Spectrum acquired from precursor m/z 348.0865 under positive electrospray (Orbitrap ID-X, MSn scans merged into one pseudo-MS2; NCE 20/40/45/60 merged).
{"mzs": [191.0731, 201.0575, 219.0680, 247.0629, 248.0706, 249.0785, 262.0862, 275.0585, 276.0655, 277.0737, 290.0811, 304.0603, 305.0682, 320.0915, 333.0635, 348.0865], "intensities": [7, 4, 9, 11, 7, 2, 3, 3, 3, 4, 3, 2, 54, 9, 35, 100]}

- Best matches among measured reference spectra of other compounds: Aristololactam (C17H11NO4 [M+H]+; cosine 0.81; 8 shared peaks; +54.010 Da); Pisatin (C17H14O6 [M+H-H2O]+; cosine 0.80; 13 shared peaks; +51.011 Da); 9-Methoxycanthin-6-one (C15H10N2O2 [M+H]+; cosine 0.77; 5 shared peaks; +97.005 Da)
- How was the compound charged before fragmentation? [M+H]+
- Which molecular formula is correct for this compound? C20H13NO5
- Determine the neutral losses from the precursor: CH3 (a methyl radical) to 333.0635, CO (carbon monoxide) to 320.0915
- From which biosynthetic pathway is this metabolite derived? Alkaloids / Tyrosine alkaloids / Isoquinoline alkaloids
- Annotation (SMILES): Cn1c(=O)c2c3c(ccc2c2ccc4cc5c(cc4c21)OCO5)OCO3
- Library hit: Hydroxysanguinarine
- Usual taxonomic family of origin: Papaveraceae
